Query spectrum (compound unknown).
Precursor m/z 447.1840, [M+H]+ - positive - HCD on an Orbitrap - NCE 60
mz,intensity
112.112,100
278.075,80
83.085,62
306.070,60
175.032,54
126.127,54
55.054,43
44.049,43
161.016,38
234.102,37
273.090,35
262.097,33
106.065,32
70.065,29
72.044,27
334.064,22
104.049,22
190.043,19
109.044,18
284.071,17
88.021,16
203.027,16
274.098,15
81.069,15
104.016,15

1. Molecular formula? C25H26N4O2S
2. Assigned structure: CN(C(=O)CSC1=Nc2ccccc2C2=NC(c3ccccc3)C(=O)N12)C1CCCCC1
